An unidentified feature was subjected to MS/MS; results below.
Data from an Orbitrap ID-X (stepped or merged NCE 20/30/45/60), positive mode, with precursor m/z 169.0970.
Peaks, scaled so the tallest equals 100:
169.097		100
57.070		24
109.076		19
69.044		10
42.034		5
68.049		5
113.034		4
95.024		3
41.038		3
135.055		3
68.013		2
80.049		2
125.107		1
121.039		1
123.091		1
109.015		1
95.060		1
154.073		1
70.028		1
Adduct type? [M+H]+. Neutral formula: C8H12N2O2. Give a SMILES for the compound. CC(C)(C)c1[nH]ncc1C(=O)O.
